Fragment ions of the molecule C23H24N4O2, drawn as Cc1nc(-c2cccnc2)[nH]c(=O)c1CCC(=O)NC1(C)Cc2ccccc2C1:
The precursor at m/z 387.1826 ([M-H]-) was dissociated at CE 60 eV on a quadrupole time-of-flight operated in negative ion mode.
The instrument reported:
mz 212.083 intens 100 <C12H10N3O->, mz 199.075 intens 54, mz 198.067 intens 36 <C11H8N3O->, mz 225.055 intens 30 <C12H7N3O2->, mz 240.079 intens 23 <C13H10N3O2->, mz 186.066 intens 9 <C10H8N3O->, mz 238.062 intens 7 <C13H8N3O2->, mz 237.077 intens 6 <C13H9N4O->, mz 239.096 intens 4 <C13H11N4O->, mz 211.098 intens 3 <C12H11N4->, mz 221.084 intens 2 <C13H9N4->, mz 210.067 intens 2 <C12H8N3O->
CCS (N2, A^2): 200.1
